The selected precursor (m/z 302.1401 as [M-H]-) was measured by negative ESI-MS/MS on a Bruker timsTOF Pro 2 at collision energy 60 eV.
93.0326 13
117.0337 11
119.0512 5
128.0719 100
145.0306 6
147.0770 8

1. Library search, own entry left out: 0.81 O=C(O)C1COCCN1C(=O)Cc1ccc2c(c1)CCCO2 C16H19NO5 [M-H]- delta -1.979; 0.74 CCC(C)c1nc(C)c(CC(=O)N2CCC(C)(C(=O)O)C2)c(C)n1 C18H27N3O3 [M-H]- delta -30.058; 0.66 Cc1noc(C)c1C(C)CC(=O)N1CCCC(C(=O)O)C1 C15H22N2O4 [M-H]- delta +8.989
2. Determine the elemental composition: C17H21NO4
3. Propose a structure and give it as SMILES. O=C(O)C1CCCCN1C(=O)CC1CCOc2ccccc21
